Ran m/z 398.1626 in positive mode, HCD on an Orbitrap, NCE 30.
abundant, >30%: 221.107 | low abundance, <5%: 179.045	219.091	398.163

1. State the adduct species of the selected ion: [M+H]+
2. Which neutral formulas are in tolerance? C20H20FN5O3 (+0.8 ppm), C13H28N5O5PS (+1.1 ppm), C23H19N5O2 (+3.6 ppm); 52 CHNOPSFCl formulas within 5 ppm
3. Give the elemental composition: C23H19N5O2
4. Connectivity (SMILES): O=C(NC(Cc1ccccc1)c1nc2ccccc2[nH]1)c1cc(-c2ccco2)[nH]n1
